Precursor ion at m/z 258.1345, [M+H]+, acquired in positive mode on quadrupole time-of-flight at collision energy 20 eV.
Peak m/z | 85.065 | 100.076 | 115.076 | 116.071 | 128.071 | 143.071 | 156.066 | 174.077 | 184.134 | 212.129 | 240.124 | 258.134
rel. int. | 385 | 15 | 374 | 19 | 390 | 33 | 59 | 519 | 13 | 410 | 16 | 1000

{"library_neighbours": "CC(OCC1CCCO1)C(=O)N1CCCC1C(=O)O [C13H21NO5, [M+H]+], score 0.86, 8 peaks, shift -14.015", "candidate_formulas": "C13H23NS2 (+0.1 ppm), C12H19NO5 (+3.5 ppm), C10H21F2NO2S (+4.3 ppm), C13H20FNOS (+8.8 ppm); 11 CHNOPSFCl formulas within 10 ppm", "formula": "C12H19NO5", "rdbe": "4", "groups": "carboxylic acid, amide, pyrrolidine", "smiles": "O=C(O)C1CCCN1C(=O)COCC1CCCO1"}
